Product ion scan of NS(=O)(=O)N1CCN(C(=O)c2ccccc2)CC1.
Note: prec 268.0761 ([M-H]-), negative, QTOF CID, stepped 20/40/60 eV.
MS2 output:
{"ms2": [[63.9629, 3], [77.9656, 89], [78.9735, 15], [79.9811, 4], [119.0495, 3], [120.0463, 8], [121.0068, 2], [146.0601, 9], [189.1033, 42], [268.0768, 100]]}
CCS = 164.4
